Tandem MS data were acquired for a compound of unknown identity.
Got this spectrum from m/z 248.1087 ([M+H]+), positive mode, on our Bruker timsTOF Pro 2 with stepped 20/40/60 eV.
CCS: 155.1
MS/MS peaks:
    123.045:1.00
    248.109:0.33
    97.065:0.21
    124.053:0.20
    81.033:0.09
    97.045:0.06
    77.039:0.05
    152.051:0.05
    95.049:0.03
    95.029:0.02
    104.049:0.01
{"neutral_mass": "247.1009", "precursor_ion": "C14H15FNO2+", "fragments": "123.045 C7H7O2+; 97.065 C6H9O+; 97.045 C6H6F+; 81.033 C5H5O+; 77.039 C6H5+", "diagnostic_ions": "77.039 = phenyl", "formula": "C14H14FNO2", "rdbe": "8", "groups": "amide, benzene ring, furan, aryl fluoride", "smiles": "c1(C(=O)Nc2ccc(C)cc2F)cc(C)oc1C"}
